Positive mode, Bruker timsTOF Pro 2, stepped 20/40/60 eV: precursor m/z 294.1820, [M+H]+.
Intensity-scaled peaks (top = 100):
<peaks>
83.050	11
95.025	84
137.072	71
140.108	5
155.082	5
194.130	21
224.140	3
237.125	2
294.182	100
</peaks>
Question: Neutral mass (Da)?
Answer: 293.1739
Question: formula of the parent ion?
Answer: C15H24N3O3+
Question: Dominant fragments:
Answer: 194.130 C10H16N3O+, 137.072 C7H9N2O+, 95.025 C4H3N2O+
Question: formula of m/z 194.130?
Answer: C10H16N3O+
Question: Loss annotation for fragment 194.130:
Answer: C5H8O2
Question: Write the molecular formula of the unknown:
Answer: C15H23N3O3
Question: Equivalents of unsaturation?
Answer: 6
Question: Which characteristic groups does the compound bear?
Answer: amide, morpholine, imidazole
Question: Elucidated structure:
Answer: CC1CN(C(=O)c2cn(C(C)C)cn2)CC2(CCOC2)O1
